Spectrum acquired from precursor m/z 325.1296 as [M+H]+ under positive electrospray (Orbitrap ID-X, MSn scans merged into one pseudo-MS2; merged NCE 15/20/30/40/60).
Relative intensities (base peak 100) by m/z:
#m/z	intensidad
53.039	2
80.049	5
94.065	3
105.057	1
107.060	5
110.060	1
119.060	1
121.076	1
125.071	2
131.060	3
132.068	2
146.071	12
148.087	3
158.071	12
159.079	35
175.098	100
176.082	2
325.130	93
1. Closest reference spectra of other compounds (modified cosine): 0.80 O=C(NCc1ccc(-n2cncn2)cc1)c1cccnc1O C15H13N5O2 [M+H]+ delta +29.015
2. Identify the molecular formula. C17H16N4O3
3. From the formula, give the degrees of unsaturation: 12
4. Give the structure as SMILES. COc1ccc(O)c(C(=O)NCc2ccc(-n3ccnc3)nc2)c1
